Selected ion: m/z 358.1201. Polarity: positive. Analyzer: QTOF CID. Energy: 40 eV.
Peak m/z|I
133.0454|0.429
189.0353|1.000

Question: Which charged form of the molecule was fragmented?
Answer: [M+H]+
Question: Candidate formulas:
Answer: C18H16FN3O4 (+1.0 ppm), C16H18F3N3OS (+1.6 ppm), C11H21FN3O7P (+7.6 ppm); 90 CHNOPSFCl formulas within 10 ppm
Question: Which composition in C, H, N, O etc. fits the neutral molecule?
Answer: C18H16FN3O4
Question: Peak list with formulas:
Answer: 189.0353 C11H6FO2+, 133.0454 C9H6F+
Question: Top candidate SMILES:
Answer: O=C1NC(=O)C2(CCN(C(=O)c3ccc(-c4ccccc4F)o3)CC2)N1
